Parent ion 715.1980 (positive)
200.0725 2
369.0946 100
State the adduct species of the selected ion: [2M+Na]+
Which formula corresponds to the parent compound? C17H13F3N4O
Degree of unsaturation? 12
Which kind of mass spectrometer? Bruker timsTOF Pro 2
CE: 20/40/60 eV combined
Collision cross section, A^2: 265.6
